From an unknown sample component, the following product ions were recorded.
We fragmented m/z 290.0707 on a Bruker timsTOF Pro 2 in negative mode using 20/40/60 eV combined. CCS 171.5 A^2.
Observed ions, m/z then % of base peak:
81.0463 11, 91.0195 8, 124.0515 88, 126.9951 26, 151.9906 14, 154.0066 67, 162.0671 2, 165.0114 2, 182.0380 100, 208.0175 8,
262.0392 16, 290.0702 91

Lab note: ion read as [M-H]-, so M = 290.0707 + 1.0073 = 291.0780 Da.
formula_candidates=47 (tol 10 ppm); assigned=C14H14ClN3O2; error=+1.8 ppm; rdbe=9
Peak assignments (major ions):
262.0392 C12H9ClN3O2-, loss of ethylene (C2H4)
182.0380 C9H9ClNO-, loss of C5H4N2O
154.0066 C7H5ClNO-, loss of C7H8N2O
151.9906 C7H3ClNO-, loss of C7H10N2O
126.9951 C6H4ClO-, loss of C8H9N3O
124.0515 C5H6N3O-, loss of C9H7ClO
81.0463 C4H5N2-, loss of C10H8ClNO2
Rough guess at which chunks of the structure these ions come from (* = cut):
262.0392 *Oc1c(Cl)cccc1C(*)NC(=O)c1nc[nH]c1C
182.0380 *NC1CCOc2c(Cl)cccc21
126.9951 *Oc1c(*)cccc1Cl
124.0515 *NC(=O)c1nc[nH]c1C
Note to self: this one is Cc1[nH]cnc1C(=O)NC1CCOc2c(Cl)cccc21, C14H14ClN3O2.
